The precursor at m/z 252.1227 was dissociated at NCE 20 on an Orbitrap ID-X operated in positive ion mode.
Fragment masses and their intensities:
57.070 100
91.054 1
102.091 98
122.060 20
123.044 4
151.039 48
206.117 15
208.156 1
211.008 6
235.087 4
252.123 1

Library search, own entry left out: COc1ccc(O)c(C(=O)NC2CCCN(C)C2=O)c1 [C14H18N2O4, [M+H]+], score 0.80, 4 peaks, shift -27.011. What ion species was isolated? [M+H]+. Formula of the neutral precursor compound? C13H17NO4. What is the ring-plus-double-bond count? 6. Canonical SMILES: CC(C)(C)C(=O)NC(C(=O)O)c1ccc(O)cc1.
